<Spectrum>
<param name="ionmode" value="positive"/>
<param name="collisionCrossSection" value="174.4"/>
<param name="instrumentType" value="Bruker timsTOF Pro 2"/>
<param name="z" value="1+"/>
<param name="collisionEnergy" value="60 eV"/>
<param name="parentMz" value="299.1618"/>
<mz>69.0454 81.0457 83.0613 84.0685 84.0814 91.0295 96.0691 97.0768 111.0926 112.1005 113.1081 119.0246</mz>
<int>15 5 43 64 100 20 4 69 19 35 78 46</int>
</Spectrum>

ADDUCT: [M+H]+
FORMULA: C15H18N6O
NAME: 5-[4-ethyl-3-(1H-imidazol-2-yl)piperazine-1-carbonyl]-1H-pyrrole-3-carbonitrile
SMILES: CCN1CCN(C(=O)c2cc(C#N)c[nH]2)CC1c1ncc[nH]1
